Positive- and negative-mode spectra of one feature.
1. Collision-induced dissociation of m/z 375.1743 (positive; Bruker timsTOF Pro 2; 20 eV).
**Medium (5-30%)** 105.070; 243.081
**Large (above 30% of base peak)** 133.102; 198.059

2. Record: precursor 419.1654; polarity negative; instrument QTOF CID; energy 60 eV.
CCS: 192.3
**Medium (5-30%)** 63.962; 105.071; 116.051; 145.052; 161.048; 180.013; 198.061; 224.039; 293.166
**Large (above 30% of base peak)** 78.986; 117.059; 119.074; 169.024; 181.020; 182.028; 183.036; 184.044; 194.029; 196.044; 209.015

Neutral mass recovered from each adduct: 374.1670 from 375.1743 as [M+H]+, 374.1672 from 419.1654 as [M+HCOO]-.
- What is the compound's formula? C20H26N2O3S
- Product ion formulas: from the [M+HCOO]- precursor, 184.044 C8H10NO2S-; 181.020 C8H7NO2S-; 119.074 C8H9N-; 117.059 C8H7N-; 78.986 CH3O2S-
- Proposed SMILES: CCc1ccc(C(C)NC(=O)CNc2cc(S(C)(=O)=O)ccc2C)cc1
